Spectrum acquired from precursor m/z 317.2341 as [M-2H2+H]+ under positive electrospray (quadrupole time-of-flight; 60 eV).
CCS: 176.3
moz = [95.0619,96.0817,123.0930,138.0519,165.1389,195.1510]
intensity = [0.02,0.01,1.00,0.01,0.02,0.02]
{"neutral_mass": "320.2576", "candidate_formulas": "C18H32N4O (+1.6 ppm), C15H33FN4O2 (-2.0 ppm), C17H37ClN2O (-4.1 ppm), C17H36O5 (+5.8 ppm), C15H36N4OS (-8.9 ppm); 7 CHNOPSFCl formulas within 10 ppm", "formula": "C18H32N4O", "precursor_ion": "C18H29N4O+", "name": "{[4-(piperidin-1-yl)oxan-4-yl]methyl}[(1,3,5-trimethyl-1H-pyrazol-4-yl)methyl]amine", "smiles": "c1(CNCC2(N3CCCCC3)CCOCC2)c(C)nn(C)c1C"}
